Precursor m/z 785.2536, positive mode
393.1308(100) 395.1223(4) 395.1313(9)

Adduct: [2M+H]+
Formula: C19H24N2O3S2
Precursor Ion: C38H49N4O6S4+
Instrument: Bruker timsTOF Pro 2
Collision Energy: 20 eV
Ccs: 267.3
